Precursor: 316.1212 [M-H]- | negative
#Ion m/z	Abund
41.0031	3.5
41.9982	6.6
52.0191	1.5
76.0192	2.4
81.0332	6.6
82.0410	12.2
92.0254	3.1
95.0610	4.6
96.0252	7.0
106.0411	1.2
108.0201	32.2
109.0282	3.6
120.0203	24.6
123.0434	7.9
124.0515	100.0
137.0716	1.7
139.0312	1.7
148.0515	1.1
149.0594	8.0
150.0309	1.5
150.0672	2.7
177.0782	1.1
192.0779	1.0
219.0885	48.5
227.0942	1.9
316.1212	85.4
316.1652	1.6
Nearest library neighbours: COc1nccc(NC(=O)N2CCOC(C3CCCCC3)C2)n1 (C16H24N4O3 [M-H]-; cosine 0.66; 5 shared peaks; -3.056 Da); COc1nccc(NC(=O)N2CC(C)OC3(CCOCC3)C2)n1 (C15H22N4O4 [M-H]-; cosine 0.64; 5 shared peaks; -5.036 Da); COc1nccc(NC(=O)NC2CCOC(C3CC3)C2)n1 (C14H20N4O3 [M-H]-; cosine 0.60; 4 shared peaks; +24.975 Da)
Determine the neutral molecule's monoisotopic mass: 317.1288
What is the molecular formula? C15H16FN5O2
Main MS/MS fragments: 219.0885 C10H11N4O2-; 124.0515 C5H6N3O-; 120.0203 C5H2N3O-; 108.0201 C4H2N3O-; 82.0410 C3H4N3-
Predicted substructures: amide, pyridine, pyrrolidine, pyrazole, aryl fluoride
Enter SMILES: CC(=O)Nc1cnn(C2CCN(C(=O)c3ccncc3F)C2)c1
Instrument: Orbitrap ID-X, MSn scans merged into one pseudo-MS2
Collision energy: merged NCE 20/30/40/60
